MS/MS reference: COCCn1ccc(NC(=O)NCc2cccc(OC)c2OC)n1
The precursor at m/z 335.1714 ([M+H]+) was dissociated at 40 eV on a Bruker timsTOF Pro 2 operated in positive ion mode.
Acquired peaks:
(136.052 100) C6H6N3O+
(135.045 13) C8H7O2+
(91.055 11) C7H7+
(151.076 6) C9H11O2+
(123.081 3) C8H11O+
(121.065 2) C8H9O+
Ion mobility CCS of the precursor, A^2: 178.3
